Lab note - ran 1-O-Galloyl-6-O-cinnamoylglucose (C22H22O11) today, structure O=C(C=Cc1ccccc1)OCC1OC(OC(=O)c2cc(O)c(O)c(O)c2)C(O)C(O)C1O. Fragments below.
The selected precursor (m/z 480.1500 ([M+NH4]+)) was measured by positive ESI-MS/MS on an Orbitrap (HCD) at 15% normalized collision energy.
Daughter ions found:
mz,intensity
127.0387,5
131.0490,99
145.0496,4
149.0596,55
275.0917,21
293.1023,100
